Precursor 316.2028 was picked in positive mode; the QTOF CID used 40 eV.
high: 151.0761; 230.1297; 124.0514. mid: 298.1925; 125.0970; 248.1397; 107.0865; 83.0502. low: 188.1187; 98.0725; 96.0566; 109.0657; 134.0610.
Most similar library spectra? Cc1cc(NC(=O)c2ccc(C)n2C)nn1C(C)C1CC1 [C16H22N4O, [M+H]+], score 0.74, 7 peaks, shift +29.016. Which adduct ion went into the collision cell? [M+H]+. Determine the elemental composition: C18H25N3O2. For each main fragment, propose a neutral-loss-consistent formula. 298.1925 C18H24N3O+, 230.1297 C13H16N3O+, 151.0761 C9H11O2+, 125.0970 C8H13O+, 124.0514 C5H6N3O+. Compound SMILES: C1CC1C(C)n1nc(NC(=O)c2cc(C(C)C)oc2C)cc1C.
